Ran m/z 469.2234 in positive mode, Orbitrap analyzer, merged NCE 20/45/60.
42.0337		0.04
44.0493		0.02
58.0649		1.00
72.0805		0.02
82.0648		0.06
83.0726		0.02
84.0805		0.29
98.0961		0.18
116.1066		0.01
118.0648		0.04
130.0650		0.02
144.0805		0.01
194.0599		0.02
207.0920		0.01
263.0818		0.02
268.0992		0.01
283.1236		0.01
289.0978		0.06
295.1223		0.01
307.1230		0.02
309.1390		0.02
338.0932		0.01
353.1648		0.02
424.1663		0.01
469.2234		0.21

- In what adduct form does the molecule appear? [M+H]+
- Which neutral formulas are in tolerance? C28H28N4O3 (0.0 ppm), C17H30F6N4O4 (-2.1 ppm), C18H29FN10O2S (-3.9 ppm); 96 CHNOPSFCl formulas within 5 ppm
- Based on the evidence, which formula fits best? C28H28N4O3
- Peak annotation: 58.0649 C3H8N+; 42.0337 C2H4N+
- How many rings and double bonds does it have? 17
- Class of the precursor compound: Macrolactams
- Substructure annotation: imide, tertiary amine, benzene ring, indole
- Annotated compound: Ruboxistaurin
- Proposed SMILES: CN(C)CC1CCn2cc(c3ccccc32)C2=C(C(=O)NC2=O)c2cn(c3ccccc23)CCO1
